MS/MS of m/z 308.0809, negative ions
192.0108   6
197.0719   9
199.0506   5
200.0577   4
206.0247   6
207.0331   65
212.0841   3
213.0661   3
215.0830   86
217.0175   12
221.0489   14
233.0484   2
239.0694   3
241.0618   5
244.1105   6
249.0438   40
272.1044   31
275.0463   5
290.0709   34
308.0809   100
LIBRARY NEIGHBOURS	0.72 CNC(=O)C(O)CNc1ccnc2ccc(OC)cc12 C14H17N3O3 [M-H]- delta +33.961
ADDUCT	[M-H]-
CANDIDATE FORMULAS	C14H16ClN3O3 (+0.5 ppm), C8H19F3N3O2PS (-1.9 ppm), C10H20ClF3NO2P (+3.1 ppm), C15H11N5O3 (+6.4 ppm); 49 CHNOPSFCl formulas within 10 ppm
FORMULA	C14H16ClN3O3
FRAGMENTS	249.0438 C12H10ClN2O2-; 215.0830 C12H11N2O2-; 207.0331 C10H8ClN2O-
SMILES	c1c(OC)ccc2ncc(Cl)c(NCC(O)C(=O)NC)c12
INSTRUMENT	Bruker timsTOF Pro 2
COLLISION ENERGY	20 eV
CCS	166.3
